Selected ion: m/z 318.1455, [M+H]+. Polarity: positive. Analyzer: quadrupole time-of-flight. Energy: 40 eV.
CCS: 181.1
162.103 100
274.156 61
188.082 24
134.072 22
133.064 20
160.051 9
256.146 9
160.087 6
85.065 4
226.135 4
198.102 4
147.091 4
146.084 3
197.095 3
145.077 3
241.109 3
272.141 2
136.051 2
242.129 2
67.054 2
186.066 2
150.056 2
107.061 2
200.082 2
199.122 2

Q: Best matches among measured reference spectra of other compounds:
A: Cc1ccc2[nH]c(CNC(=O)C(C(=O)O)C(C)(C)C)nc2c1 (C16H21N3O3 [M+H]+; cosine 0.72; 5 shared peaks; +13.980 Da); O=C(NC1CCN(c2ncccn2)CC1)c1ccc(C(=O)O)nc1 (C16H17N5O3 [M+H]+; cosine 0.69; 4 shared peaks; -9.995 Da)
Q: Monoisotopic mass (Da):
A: 317.1376
Q: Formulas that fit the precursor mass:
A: C8H21ClFN7O3 (+1.2 ppm), C16H19N3O4 (+2.1 ppm), C14H21F2N3OS (+2.8 ppm), C15H22F2NO2P (+8.2 ppm); 41 CHNOPSFCl formulas within 10 ppm
Q: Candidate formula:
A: C16H19N3O4
Q: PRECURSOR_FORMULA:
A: C16H20N3O4+
Q: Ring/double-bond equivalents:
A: 9
Q: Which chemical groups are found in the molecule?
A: carboxylic acid, amide, benzene ring, pyrazole
Q: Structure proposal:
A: O=C(O)C1(C(=O)Nc2ccc3cnn(CC)c3c2)CCOCC1
